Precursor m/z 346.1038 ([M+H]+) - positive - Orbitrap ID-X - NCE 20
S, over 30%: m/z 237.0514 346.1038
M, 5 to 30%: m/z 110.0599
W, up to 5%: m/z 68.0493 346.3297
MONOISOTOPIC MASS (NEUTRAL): 345.0970. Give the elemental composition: C17H19N3OS2. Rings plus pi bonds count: 10. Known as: 4-{[(3,5-dimethyl-4-isoxazolyl)methyl]sulfanyl}-6,7,8,9-tetrahydro-5H-cyclohepta[4,5]thieno[2,3-d]pyrimidine. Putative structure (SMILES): Cc1noc(C)c1CSc1ncnc2sc3c(c12)CCCCC3.
